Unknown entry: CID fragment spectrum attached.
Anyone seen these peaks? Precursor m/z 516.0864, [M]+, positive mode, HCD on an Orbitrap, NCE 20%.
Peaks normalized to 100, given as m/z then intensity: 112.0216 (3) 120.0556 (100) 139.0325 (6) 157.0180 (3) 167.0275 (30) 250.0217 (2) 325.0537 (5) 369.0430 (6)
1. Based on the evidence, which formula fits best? C19H18N9O5S2+
2. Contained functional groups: carboxylic acid; amide; lactam; aniline nitrogen; thioether; imidazole
3. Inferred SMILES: C1(NC(=O)C(=NOC)c2nsc(N)n2)C(=O)N2C(C(=O)O)=C(C[n+]3ccn4ncccc43)CSC12
4. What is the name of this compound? Cefozopran
